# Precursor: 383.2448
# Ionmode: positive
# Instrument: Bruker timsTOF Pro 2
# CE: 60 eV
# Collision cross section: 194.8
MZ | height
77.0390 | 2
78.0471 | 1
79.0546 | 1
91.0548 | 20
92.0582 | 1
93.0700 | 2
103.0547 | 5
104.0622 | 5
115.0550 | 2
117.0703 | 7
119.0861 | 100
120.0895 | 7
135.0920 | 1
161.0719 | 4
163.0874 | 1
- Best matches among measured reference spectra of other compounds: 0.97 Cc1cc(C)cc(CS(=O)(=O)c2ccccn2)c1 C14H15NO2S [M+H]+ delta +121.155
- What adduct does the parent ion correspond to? [M+H]+
- Formulas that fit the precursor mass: C22H30N4O2 (+1.7 ppm), C12H31FN10OS (-3.1 ppm), C17H36FN2O4P (-5.6 ppm); 42 CHNOPSFCl formulas within 10 ppm
- Formula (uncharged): C22H30N4O2
- Mass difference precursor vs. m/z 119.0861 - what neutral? C13H20N4O2
- Diagnostic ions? 91.0548 = benzyl/tropylium; 77.0390 = phenyl
- Can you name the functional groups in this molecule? amide, secondary amine, benzene ring, morpholine, pyrazole
- Structure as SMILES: Cc1ccc(CNCC2CCn3ncc(C(=O)N4CCOCC4)c3C2)c(C)c1
